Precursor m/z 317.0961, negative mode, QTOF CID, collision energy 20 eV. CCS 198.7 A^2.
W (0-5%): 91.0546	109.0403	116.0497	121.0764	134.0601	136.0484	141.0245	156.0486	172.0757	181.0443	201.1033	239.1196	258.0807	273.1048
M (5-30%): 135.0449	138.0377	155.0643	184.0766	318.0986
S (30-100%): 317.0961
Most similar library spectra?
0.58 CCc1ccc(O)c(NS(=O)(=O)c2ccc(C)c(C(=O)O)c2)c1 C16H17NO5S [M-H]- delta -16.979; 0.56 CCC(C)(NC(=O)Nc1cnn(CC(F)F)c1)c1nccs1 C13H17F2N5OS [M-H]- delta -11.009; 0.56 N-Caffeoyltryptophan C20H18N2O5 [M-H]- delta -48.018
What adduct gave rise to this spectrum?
[M-H]-
Anyone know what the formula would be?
C16H18N2O3S
Elemental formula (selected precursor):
C16H17N2O3S-
What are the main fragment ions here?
155.0643 C7H11N2S-, 138.0377 C7H8NS-, 135.0449 C8H7O2-
Which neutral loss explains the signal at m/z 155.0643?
C9H6O3
Double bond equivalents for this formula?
9
Output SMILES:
CCc1nc(C(C)NC(=O)Cc2ccc(C(=O)O)cc2)cs1
